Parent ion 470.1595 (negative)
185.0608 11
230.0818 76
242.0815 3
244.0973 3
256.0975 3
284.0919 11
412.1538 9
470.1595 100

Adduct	[M-H]-
Neutral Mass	471.1682
Formula	C28H25NO6
Smiles	c1c(C(=O)O)ccc2c1c(C(=O)C(C)C)cn2CC(=O)COc1ccc(Oc2ccccc2)cc1
Instrument	Orbitrap ID-X
Collision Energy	NCE 20%
